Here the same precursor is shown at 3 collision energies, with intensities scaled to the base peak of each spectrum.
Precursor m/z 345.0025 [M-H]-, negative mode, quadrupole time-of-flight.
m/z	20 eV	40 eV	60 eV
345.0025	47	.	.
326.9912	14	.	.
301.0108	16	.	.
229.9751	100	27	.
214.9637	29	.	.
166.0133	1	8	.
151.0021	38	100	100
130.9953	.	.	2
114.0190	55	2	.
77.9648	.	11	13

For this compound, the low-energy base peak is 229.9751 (C8H5FNO2S2-) and the high-energy base peak is 151.0021 (C8H4FS-).
Question: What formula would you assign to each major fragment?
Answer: 326.9912 C12H8FN2O4S2-, 301.0108 C11H10FN2O3S2-, 229.9751 C8H5FNO2S2-, 214.9637 C8H4FO2S2-, 151.0021 C8H4FS-, 114.0190 C4H4NO3-, 77.9648 NO2S-
Question: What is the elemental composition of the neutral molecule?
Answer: C12H11FN2O5S2
Question: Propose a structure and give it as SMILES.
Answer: NC(=O)CC(NS(=O)(=O)c1cc2cc(F)ccc2s1)C(=O)O
